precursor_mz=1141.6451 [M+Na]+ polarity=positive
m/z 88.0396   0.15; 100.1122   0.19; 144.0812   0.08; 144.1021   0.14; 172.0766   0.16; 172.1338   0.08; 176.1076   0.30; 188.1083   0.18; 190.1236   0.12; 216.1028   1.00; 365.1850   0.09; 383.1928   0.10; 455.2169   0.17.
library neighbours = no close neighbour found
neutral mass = 1118.6515
formula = C60H90N6O14
fragments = 176.1076 C11H14NO+; 144.0812 C10H10N+
smiles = O=C1C(Cc2ccc(N3CCOCC3)cc2)OC(=O)C(CC(C)C)N(C)C(=O)C(C)OC(=O)C(CC(C)C)N(C)C(=O)C(Cc2ccc(N3CCOCC3)cc2)OC(=O)C(CC(C)C)N(C)C(=O)C(C)OC(=O)C(CC(C)C)N1C
name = Emodepside
instrument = Orbitrap ID-X
collision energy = NCE 20/45/60 merged
